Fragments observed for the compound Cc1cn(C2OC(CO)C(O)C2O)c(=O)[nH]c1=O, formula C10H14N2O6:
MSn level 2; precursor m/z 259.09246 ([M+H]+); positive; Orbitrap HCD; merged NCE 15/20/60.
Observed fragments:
30-100% at m/z 127.05009.
5-30% at m/z 84.04401,109.03925,110.02322.
0-5% at m/z 54.03358,56.04910,57.03318.
